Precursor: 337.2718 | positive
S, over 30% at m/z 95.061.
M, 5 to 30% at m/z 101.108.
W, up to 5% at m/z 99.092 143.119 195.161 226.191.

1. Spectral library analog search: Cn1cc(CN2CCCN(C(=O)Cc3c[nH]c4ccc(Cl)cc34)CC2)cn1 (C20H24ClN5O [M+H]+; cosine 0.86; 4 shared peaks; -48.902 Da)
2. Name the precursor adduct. [M+H]+
3. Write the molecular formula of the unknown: C17H32N6O
4. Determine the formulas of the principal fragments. 195.161 C10H19N4+, 101.108 C5H13N2+, 95.061 C5H7N2+
5. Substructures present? primary amine, tertiary amine, urea, pyrazole
6. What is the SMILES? CC(C)CC(CN)NC(=O)N1CCCN(Cc2cnn(C)c2)CC1
7. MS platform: Bruker timsTOF Pro 2
8. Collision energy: 40 eV
9. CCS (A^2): 182.6
